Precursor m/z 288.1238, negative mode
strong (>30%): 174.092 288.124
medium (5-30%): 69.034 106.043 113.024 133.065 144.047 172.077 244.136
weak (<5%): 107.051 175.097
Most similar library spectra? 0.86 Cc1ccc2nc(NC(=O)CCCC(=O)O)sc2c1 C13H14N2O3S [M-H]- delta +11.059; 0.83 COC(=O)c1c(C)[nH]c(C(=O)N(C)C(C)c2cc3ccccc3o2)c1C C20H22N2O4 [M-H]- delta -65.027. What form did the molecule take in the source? [M-H]-. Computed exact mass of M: 289.1314. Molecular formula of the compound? C16H19NO4. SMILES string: CC(c1cc2ccccc2o1)N(C)C(=O)CCCC(=O)O. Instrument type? Bruker timsTOF Pro 2. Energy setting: stepped 20/40/60 eV. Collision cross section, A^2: 184.7.
